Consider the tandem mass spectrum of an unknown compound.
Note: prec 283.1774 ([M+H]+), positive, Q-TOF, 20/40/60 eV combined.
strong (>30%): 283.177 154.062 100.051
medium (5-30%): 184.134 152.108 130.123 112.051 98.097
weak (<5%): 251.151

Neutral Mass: 282.1692
Precursor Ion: C13H23N4O3+
Fragments: 184.134 C10H18NO2+; 154.062 C6H8N3O2+; 152.108 C9H14NO+; 130.123 C7H16NO+; 112.051 C4H6N3O+; 100.051 C3H6N3O+; 98.097 C6H12N+
Formula: C13H22N4O3
Groups: amide, methoxy, piperidine
Name: 1-[3-(3-methoxy-4-methylpiperidin-1-yl)-3-oxopropyl]-4-methyl-4,5-dihydro-1H-1,2,4-triazol-5-one
Smiles: C(=O)(CCn1ncn(C)c1=O)N1CCC(C)C(OC)C1
